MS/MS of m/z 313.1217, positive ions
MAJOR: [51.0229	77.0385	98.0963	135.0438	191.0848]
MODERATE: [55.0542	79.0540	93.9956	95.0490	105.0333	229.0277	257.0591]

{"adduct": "[M+H]+", "formula": "C14H20N2O4S", "fragments": "229.0277 C8H9N2O4S+; 191.0848 C7H15N2O2S+; 135.0438 C8H7O2+; 98.0963 C6H12N+; 95.0490 C6H7O+; 93.9956 CH4NO2S+; 77.0385 C6H5+; 51.0229 C4H3+", "diagnostic_ions": "135.0438 = methylenedioxybenzyl or methoxybenzoyl, 77.0385 = phenyl", "name": "N-(1,3-benzodioxol-5-ylmethyl)-1-azepanesulfonamide", "smiles": "O=S(=O)(NCc1ccc2c(c1)OCO2)N1CCCCCC1", "instrument": "Orbitrap ID-X, MSn scans merged into one pseudo-MS2", "collision_energy": "stepped or merged NCE 15/20/40/60"}
